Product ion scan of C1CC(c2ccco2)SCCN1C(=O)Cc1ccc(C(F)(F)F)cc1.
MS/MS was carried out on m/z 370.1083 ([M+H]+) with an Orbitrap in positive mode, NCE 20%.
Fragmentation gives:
{107.0486 | 100 "C7H7O+"; 276.0666 | 55 "C12H13F3NOS+"; 90.0367 | 26 "C3H8NS+"; 95.0487 | 7 "C6H7O+"; 370.1083 | 7 "C18H19F3NO2S+"; 79.0537 | 4 "C6H7+"; 159.0417 | 2 "C8H6F3+"}
